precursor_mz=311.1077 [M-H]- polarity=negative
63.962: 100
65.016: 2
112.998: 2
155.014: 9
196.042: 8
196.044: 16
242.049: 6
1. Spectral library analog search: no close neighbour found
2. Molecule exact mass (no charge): 312.1144
3. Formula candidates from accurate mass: C14H20N2O4S (+1.9 ppm), C9H15F3N6O3 (-2.6 ppm), C16H21ClO4 (+6.9 ppm); 50 CHNOPSFCl formulas within 10 ppm
4. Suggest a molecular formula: C14H20N2O4S
5. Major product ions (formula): 196.044 C9H10NO2S-; 63.962 O2S-
6. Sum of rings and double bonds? 6
7. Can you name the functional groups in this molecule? amide; sulfonamide; benzene ring; morpholine
8. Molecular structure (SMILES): CC(NS(=O)(=O)Cc1ccccc1)C(=O)N1CCOCC1
9. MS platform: Bruker timsTOF Pro 2
10. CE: 40 eV
11. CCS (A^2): 169.3
